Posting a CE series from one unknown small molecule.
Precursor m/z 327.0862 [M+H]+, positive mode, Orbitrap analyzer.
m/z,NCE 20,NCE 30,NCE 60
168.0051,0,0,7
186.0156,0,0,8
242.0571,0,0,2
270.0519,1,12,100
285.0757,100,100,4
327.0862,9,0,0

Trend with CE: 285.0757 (C16H13O5+) dominant early, 270.0519 (C15H10O5+) dominant late.
Formula: C18H14O6. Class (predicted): Flavonoids. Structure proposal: c1(OC)c(OC(C)=O)cc(O)c2c(=O)cc(-c3ccccc3)oc12. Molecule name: 5-Hydroxy-7-acetoxy-8-methoxyflavone.
